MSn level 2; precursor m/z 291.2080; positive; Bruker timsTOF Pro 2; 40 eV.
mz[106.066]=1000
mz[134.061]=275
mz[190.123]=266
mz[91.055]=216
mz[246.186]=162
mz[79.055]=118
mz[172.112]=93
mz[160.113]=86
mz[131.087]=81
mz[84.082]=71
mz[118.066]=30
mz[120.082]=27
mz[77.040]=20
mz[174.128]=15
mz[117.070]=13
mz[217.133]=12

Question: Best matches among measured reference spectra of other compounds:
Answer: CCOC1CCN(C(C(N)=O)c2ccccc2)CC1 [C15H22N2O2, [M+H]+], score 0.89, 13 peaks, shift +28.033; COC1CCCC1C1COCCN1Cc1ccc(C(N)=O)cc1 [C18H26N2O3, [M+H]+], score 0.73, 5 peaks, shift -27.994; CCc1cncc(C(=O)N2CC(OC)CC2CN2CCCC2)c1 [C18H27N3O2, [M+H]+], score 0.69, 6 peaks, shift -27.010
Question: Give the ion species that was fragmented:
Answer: [M+H]+
Question: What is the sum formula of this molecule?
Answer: C17H26N2O2
Question: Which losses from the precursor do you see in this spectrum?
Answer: CH3NO (formamide (or NH3 + CO)) to 246.186
Question: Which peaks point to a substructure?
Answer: 91.055 = benzyl/tropylium; 84.082 = tetrahydropyridinium (piperidine type)
Question: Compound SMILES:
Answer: CC(C)COC1CCN(C(C(N)=O)c2ccccc2)CC1
Question: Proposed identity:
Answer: 2-[4-(2-methylpropoxy)piperidin-1-yl]-2-phenylacetamide
